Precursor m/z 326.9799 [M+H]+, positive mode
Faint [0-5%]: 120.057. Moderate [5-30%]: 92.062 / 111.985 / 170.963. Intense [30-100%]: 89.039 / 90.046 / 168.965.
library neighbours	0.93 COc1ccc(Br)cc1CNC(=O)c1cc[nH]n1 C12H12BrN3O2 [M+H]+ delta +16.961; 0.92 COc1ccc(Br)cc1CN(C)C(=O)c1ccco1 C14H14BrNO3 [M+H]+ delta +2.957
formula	C12H11BrN2O2S
precursor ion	C12H12BrN2O2S+
groups	amide, methoxy, benzene ring, thiazole, aryl bromide
smiles	COc1c(Br)cccc1CNC(=O)c1cscn1
name	N-[(3-bromo-2-methoxyphenyl)methyl]-1,3-thiazole-4-carboxamide
instrument	Bruker timsTOF Pro 2
collision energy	60 eV
ccs	159.4
